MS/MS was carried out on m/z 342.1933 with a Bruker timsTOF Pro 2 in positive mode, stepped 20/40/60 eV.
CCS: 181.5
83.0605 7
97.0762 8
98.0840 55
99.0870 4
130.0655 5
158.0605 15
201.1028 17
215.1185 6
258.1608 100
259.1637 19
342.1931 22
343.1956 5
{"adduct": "[M+H]+", "formula": "C18H23N5O2", "smiles": "Cc1nnc(CN2CCN(C3CCN(c4ccccc4)C3=O)CC2)o1"}
